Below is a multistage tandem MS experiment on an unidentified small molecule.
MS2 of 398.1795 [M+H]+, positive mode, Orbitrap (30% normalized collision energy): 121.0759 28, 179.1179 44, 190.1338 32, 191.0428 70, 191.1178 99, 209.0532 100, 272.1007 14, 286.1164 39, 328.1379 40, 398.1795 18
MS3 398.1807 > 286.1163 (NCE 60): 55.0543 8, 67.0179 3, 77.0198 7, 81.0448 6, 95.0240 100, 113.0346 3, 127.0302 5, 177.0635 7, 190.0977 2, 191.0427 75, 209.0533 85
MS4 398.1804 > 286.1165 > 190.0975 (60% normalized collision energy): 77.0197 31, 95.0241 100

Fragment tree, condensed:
C18H23F3N5O2+ -(C5H8N2O)-> C13H15F3N3O+ -(C3H3F3)-> C10H12N3O+
Q: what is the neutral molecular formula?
C18H22F3N5O2
SMILES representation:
CC(C)c1nnc(C23CCC2CCN3C(=O)c2ccn(CCC(F)(F)F)n2)o1
